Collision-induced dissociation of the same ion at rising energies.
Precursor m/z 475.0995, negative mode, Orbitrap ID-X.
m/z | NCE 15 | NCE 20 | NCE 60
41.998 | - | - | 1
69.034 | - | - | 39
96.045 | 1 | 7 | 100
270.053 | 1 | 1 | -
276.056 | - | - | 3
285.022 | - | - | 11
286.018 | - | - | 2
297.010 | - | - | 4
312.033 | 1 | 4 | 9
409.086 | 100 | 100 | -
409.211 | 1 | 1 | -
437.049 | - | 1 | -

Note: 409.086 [C21H15ClFN4O2-] is the top peak at low CE, replaced by 96.045 [C5H6NO-] once the energy is high.
1. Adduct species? [M+HCOO]-
2. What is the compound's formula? C21H17ClF2N4O2
3. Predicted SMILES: c12cc(Cl)c(-c3c(O)cccc3F)c(F)c1ncnc2N1CCN(C(=O)C=C)CC1
